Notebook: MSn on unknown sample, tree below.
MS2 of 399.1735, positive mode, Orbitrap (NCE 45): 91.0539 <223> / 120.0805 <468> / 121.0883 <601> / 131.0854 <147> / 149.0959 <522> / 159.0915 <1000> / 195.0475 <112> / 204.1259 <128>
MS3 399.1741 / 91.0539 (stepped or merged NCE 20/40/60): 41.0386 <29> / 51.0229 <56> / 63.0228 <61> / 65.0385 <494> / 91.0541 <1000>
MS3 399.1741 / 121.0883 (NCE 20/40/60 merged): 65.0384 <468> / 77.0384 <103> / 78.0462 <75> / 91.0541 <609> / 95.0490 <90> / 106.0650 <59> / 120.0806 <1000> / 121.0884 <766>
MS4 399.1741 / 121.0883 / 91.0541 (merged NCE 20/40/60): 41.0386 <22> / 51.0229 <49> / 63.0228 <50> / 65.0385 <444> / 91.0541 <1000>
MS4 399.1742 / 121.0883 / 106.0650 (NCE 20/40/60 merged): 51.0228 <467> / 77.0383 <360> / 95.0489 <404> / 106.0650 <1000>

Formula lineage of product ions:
C22H27N2O3S+, minus C15H20N2O3S gives C7H7+
C22H27N2O3S+, minus C14H16NO3S gives C8H11N+, minus CH4N gives C7H7+
C22H27N2O3S+, minus C14H16NO3S gives C8H11N+, minus CH3 gives C7H8N+
1. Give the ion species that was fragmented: [M+H]+
2. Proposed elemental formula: C22H26N2O3S
3. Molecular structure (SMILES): Cc1ccc(N2CC(CNS(=O)(=O)c3ccc4c(c3)CCCC4)CC2=O)cc1
